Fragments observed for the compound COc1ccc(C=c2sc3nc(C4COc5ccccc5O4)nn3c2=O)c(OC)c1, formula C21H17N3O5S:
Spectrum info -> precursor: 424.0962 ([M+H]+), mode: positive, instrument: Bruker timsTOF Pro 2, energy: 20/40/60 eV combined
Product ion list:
121.0292	35
147.0448	2
161.0603	18
179.0164	7
191.0821	2
194.0405	25
204.0358	2
235.0545	8
273.0571	3
276.0805	7
288.0807	14
304.0763	6
316.0762	14
396.1030	17
424.0978	100
Collision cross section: 214.4
